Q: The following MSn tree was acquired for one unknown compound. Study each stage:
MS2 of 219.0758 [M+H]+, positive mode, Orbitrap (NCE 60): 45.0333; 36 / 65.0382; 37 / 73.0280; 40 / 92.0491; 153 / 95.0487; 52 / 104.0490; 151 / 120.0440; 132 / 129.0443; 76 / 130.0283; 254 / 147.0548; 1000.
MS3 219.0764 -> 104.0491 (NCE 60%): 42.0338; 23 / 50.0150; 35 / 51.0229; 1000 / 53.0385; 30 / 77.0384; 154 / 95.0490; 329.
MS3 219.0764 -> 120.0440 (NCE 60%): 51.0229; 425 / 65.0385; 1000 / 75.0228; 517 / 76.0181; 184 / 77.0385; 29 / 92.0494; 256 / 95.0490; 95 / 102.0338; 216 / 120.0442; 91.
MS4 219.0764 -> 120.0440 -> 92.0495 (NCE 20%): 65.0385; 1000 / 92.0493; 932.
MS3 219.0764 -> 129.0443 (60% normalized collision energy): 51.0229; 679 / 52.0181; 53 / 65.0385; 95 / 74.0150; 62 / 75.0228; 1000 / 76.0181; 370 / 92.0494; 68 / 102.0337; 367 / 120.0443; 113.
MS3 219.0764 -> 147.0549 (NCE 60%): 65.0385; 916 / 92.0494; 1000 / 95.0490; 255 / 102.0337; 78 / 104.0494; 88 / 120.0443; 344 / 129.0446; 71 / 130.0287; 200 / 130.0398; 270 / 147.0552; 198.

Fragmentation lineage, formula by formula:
C11H11N2O3+ -(C3H6O3)-> C8H5N2+
C11H11N2O3+ -(C3H4O2)-> C8H7N2O+
{"formula": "C11H10N2O3", "smiles": "O=C(O)CCn1cnc2ccccc2c1=O"}
